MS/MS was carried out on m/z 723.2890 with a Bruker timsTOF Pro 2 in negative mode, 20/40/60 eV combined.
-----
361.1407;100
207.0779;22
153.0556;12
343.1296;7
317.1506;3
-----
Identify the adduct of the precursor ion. [2M-H]-. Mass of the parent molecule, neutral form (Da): 362.1478. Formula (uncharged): C18H22N2O6. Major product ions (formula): 361.1407 C18H21N2O6-, 343.1296 C18H19N2O5-, 207.0779 C10H11N2O3-, 153.0556 C8H9O3-. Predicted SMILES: COc1cc(NC(=O)CC2(C(=O)O)CCCC2)ccc1N1CCOC1=O.
